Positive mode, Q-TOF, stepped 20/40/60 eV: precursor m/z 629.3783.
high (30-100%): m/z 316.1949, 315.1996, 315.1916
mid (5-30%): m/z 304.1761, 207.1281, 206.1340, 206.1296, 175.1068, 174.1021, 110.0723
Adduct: [2M+H]+
Formula: C16H22N6O
Precursor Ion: C32H45N12O2+
Fragments: 315.1916 C16H23N6O+; 206.1296 C11H16N3O+; 174.1021 C10H12N3+; 110.0723 C5H8N3+
Smiles: COC1CC(c2nnc3n2CCC3)N(c2ncc(C)c(C)n2)C1
